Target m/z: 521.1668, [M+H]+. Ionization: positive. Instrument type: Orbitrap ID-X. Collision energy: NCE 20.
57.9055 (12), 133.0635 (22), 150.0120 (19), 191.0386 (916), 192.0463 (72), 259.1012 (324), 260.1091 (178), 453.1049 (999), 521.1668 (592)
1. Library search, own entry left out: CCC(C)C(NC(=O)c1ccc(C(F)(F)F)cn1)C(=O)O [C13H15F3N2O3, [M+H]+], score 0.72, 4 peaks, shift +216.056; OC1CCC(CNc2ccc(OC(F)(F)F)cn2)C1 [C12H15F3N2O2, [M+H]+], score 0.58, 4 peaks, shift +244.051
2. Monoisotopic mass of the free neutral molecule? 520.1603
3. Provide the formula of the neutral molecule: C27H28N4O3S2
4. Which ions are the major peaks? 453.1049 C22H21N4O3S2+, 259.1012 C13H15N4S+, 192.0463 C8H8N4S+, 191.0386 C8H7N4S+
5. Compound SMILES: c1cc(OCc2nnc(SC3CCCC3)n2-c2cccnc2)cc(C)c1-c1ccc(S(C)(=O)=O)cc1
